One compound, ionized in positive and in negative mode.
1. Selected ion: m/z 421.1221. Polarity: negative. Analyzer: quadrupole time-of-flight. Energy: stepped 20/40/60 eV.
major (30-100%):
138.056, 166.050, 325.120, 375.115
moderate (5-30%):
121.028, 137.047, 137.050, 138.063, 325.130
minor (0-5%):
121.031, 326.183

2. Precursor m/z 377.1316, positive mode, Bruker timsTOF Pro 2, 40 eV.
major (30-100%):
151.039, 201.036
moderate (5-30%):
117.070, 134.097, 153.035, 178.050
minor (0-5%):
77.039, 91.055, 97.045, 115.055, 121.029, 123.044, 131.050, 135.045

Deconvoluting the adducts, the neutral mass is 376.1239 from 421.1221 as [M+HCOO]-; 376.1243 from 377.1316 as [M+H]+.
Question: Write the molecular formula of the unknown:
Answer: C19H18F2N2O4
Question: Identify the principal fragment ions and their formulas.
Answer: from the [M+H]+ precursor, 201.036 C9H7F2O3+; 178.050 C9H8NO3+; 151.039 C8H7O3+; 134.097 C9H12N+; 117.070 C9H9+
Question: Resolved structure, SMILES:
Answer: O=C(NCc1cc2c(cc1OC(F)F)OCO2)NCC1Cc2ccccc21
